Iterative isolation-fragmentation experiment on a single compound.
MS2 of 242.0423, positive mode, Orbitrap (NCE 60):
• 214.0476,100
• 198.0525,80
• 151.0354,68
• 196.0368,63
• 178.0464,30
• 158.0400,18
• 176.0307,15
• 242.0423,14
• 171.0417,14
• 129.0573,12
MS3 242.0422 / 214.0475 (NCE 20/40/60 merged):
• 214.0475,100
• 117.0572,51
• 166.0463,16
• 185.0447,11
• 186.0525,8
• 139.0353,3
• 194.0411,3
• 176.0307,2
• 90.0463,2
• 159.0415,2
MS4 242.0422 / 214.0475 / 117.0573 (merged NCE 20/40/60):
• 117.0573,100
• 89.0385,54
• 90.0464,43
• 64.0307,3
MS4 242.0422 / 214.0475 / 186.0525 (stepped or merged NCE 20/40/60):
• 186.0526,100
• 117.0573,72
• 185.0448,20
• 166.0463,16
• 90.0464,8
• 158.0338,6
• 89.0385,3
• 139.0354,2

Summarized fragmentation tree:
C11H7F3NO2+, minus CO gives C10H7F3NO+, minus CO gives C9H7F3N+
ADDUCT	[M+H]+
FORMULA	C11H6F3NO2
SMILES	O=C(O)c1cncc2c(C(F)(F)F)cccc12
NAME	8-(Trifluoromethyl)isoquinoline-4-carboxylic acid
